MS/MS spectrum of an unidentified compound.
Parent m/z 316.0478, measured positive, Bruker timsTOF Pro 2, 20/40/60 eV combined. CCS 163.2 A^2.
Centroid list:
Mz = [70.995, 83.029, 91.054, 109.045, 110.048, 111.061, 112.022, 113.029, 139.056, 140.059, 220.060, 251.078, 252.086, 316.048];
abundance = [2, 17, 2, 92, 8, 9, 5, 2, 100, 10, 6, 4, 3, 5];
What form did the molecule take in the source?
[M+H]+
Monoisotopic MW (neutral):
315.0399
What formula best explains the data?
C13H14FNO3S2
Notes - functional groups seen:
methoxy, benzene ring, thiazole, aryl fluoride
Exam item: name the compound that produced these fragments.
4-{[(5-fluoro-2-methoxyphenyl)methanesulfonyl]methyl}-2-methyl-1,3-thiazole
Connectivity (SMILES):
C(c1csc(C)n1)S(=O)(=O)Cc1cc(F)ccc1OC
